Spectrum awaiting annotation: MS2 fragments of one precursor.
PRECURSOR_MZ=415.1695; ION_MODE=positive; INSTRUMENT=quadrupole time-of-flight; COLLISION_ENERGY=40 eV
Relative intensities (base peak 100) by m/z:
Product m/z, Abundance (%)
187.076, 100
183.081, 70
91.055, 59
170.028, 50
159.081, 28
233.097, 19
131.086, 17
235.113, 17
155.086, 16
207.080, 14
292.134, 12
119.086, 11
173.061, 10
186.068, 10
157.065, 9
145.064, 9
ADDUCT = [M+H]+
FORMULA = C22H26N2O4S
SMILES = c12ccc(C(C)C)cc1C1(CCO2)CC1C(=O)NCc1cccc(S(N)(=O)=O)c1
